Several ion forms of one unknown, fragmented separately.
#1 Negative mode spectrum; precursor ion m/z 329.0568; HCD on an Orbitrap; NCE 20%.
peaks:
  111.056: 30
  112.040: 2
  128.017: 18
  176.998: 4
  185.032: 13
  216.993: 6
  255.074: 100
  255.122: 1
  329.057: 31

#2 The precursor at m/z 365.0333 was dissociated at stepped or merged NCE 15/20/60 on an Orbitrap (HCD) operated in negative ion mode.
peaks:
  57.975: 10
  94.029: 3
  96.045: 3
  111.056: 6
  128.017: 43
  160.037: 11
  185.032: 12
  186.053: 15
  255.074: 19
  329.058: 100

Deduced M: 330.0641 from 329.0568 as [M-H]-; 330.0639 from 365.0333 as [M+Cl]-.
- Determine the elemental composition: C14H13F3N2O2S
- Assign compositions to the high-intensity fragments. from the [M+Cl]- precursor, 329.058 C14H12F3N2O2S-; 186.053 C9H7F3N-; 128.017 C5H6NOS-; 96.045 C5H6NO-; 57.975 CNS-
- Compound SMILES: N(C(=O)CSc1nc(C)c(C)o1)c1cccc(C(F)(F)F)c1
